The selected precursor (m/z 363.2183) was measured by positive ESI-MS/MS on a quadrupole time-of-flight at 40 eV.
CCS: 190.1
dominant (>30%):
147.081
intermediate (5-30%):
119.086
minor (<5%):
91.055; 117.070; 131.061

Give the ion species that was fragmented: [M+H]+
Which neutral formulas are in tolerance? C22H26N4O (+1.0 ppm), C18H32ClFN2O2 (-7.2 ppm), C14H27FN6O4 (+9.0 ppm); 38 CHNOPSFCl formulas within 10 ppm
Neutral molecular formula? C22H26N4O
Precursor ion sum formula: C22H27N4O+
Substance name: 2-{[4-(2,4,6-trimethylbenzoyl)piperazin-1-yl]methyl}-1H-1,3-benzodiazole
Connectivity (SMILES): Cc1cc(C)c(C(=O)N2CCN(Cc3nc4ccccc4[nH]3)CC2)c(C)c1
